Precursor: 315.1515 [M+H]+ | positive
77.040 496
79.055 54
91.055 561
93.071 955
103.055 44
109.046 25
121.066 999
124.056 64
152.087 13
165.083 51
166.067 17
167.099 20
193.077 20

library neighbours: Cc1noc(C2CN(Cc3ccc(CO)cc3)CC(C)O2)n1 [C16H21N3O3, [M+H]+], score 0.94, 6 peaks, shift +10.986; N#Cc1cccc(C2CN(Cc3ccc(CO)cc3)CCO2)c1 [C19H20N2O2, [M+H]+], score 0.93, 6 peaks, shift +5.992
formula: C18H19FN2O2
precursor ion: C18H20FN2O2+
groups: lactam; alcohol; tertiary amine; benzene ring; piperazine; aryl fluoride
smiles: O=C1NCCN(Cc2ccc(CO)cc2)C1c1ccccc1F
name: 3-(2-fluorophenyl)-4-{[4-(hydroxymethyl)phenyl]methyl}piperazin-2-one
instrument: Bruker timsTOF Pro 2
collision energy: 40 eV
ccs: 174.0
